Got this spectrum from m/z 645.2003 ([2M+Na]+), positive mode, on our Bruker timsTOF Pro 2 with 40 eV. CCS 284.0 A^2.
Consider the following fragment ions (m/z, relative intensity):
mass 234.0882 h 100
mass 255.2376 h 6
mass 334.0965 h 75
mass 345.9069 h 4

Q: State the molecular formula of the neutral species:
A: C12H17N5O3S
Q: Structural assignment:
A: N(CC(=O)N1CCCC1C(=O)Nc1nccs1)C(=O)NC
